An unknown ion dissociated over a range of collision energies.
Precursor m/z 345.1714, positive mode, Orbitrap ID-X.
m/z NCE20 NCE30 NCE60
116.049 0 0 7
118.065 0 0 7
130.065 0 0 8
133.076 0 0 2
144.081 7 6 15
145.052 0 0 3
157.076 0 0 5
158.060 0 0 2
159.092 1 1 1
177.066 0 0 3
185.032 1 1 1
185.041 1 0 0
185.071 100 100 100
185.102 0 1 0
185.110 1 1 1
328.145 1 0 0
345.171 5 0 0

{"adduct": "[M+H]+", "fragments": "185.071 C11H9N2O+, 144.081 C10H10N+", "formula": "C21H20N4O", "smiles": "Cc1cnn(-c2ccccc2)c1C(=O)NCCc1c[nH]c2ccccc12"}
